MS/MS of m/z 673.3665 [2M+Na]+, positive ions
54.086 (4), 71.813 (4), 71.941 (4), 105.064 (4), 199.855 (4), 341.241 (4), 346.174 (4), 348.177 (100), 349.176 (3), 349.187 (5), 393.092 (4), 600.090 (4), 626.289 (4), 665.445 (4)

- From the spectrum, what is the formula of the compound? C17H27NO5
- Which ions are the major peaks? 348.177 C17H27NNaO5+
- MS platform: Bruker timsTOF Pro 2
- Energy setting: 60 eV
- Collision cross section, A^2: 275.1
